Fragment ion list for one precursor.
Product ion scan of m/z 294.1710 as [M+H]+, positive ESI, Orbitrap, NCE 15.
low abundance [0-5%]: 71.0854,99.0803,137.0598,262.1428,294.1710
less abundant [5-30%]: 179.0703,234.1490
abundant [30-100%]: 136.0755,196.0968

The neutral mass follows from [M+H]+ as 294.1710 - 1.0073 = 293.1637 Da.
We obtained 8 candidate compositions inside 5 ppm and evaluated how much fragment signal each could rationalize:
C13H24FNO5 -0.4 ppm, 3%
C9H23N7O2S +1.1 ppm, 9%
C16H23NO4 +3.5 ppm, 99%
C14H25F2NOS +4.2 ppm, 64%
C14H20FN5O -5.0 ppm, 31%
C16H23NO4 explains m/z 234.1490 as C14H20NO2+, a fragment for which C14H25F2NOS has no subformula.
Top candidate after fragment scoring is C16H23NO4 at +3.5 ppm with RDBE 6.
Annotated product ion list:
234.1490 C14H20NO2+, loss of C2H4O2
196.0968 C10H14NO3+, loss of C6H10O
179.0703 C10H11O3+, loss of C6H13NO
136.0755 C8H10NO+, loss of C8H14O3; tyrosine immonium
71.0854 C5H11+, loss of C11H13NO4
Fragment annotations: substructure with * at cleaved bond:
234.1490 *C(Cc1ccc(O)cc1)NC(=O)CCCCC
196.0968 *NC(Cc1ccc(O)cc1)C(=O)OC
179.0703 *C(Cc1ccc(O)cc1)C(=O)OC
136.0755 *NC(*)Cc1ccc(O)cc1
The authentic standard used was Defensamide, C16H23NO4, SMILES c1cc(O)ccc1CC(NC(=O)CCCCC)C(=O)OC.
